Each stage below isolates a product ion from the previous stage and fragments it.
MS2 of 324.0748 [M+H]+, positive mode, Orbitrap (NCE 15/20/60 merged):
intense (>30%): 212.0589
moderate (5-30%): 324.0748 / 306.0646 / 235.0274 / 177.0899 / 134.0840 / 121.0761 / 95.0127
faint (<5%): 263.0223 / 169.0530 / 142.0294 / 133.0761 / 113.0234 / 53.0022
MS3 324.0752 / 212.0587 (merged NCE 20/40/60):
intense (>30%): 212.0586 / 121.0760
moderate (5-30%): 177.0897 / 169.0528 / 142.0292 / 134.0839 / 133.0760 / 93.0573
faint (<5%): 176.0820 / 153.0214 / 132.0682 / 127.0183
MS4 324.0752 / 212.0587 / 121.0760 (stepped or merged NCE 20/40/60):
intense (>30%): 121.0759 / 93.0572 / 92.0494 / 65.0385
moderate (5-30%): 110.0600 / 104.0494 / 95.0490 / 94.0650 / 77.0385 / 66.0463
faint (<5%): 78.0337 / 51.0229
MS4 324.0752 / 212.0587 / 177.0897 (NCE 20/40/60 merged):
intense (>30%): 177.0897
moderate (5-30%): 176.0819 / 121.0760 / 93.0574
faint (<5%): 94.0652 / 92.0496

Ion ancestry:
C14H15ClN3O4+, minus C5H4O3 gives C9H11ClN3O+, minus Cl gives C9H11N3O+
Q: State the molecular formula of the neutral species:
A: C14H14ClN3O4
Q: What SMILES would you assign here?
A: O=C1NCCN1c1cc(NC(=O)C2(C(=O)O)CC2)ccc1Cl
